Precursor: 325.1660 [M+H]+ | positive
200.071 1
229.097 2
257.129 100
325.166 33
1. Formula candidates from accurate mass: C18H20N4O2 (+0.3 ppm), C10H21F5N4O2 (+0.8 ppm), C14H25FO7 (+0.9 ppm); 17 CHNOPSFCl formulas within 5 ppm
2. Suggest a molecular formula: C18H20N4O2
3. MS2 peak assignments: 257.129 C15H17N2O2+
4. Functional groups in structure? amide, benzene ring, imidazole
5. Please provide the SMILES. Cc1ccc(-c2cc(CC(=O)NCCCn3ccnc3)no2)cc1
6. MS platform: Orbitrap ID-X
7. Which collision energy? 20% (normalized)
